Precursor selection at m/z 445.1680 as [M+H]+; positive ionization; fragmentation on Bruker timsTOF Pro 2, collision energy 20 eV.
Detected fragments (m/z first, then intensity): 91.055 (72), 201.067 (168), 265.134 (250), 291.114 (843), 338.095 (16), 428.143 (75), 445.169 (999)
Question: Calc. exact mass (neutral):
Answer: 444.1598
Question: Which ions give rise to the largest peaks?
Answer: 428.143 C25H19FN3O3+
Question: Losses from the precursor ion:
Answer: H3N (ammonia) to 428.143
Question: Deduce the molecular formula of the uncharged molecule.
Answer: C25H21FN4O3
Question: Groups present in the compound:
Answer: amide; methoxy; benzene ring; pyrazole; aryl fluoride
Question: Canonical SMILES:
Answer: COc1ccccc1-c1nn(Cc2ccccc2)cc1C(=O)Nc1ccc(F)c(C(N)=O)c1
